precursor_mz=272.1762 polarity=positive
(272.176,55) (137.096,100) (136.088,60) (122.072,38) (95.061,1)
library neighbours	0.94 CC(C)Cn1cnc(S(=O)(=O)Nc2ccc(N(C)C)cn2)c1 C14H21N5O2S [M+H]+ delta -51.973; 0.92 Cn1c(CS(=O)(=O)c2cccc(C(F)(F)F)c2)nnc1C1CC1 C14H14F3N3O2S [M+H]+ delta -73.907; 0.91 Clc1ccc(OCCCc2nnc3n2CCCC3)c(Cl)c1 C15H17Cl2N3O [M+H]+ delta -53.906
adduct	[M+H]+
candidate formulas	C16H21N3O (+1.7 ppm), C13H22FN3O2 (-2.5 ppm), C15H26ClNO (-5.0 ppm), C11H21F4N3 (+6.5 ppm); 8 CHNOPSFCl formulas within 10 ppm
formula	C16H21N3O
fragments	137.096 C9H13O+, 136.088 C7H10N3+, 122.072 C6H8N3+
smiles	Cc1ccc(C)c(OCc2nnc(C)n2C2CC2)c1C
instrument	Bruker timsTOF Pro 2
collision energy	20 eV
ccs	167.6
